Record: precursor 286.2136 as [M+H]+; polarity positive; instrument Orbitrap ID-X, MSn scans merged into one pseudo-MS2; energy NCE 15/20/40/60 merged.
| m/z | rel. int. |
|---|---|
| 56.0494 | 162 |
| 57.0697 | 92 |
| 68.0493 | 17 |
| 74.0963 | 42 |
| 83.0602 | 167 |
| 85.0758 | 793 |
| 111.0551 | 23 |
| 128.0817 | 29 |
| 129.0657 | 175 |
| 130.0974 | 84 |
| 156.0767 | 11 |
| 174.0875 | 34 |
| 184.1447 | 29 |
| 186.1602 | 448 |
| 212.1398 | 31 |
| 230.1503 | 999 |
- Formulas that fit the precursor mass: C14H27N3O3 (+3.8 ppm), C12H24FN7 (-4.9 ppm)
- Which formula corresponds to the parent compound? C14H27N3O3
- Canonical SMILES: C1CNC(C(=O)NC(C)(C)C)CN1C(=O)OC(C)(C)C
